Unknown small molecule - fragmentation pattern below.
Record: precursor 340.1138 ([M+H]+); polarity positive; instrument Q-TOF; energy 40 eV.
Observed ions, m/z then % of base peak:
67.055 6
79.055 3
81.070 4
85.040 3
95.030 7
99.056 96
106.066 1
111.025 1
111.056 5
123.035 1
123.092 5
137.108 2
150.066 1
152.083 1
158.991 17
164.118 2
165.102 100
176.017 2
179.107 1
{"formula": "C15H18FN3O3S", "smiles": "Cc1nnc(CC2CCC(NS(=O)(=O)c3ccccc3F)C2)o1", "name": "2-fluoro-N-[(1S,3R)-3-[(5-methyl-1,3,4-oxadiazol-2-yl)methyl]cyclopentyl]benzene-1-sulfonamide"}
